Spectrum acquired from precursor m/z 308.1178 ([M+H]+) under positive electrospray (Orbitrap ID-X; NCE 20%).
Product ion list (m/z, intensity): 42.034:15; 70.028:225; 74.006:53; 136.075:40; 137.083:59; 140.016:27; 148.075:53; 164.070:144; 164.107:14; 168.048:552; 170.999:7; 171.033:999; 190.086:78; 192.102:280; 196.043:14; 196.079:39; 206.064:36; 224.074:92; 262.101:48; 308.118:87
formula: C13H17N5O2S
smiles: CCOc1ccc(NC(=O)C(C)Sc2nnnn2C)cc1
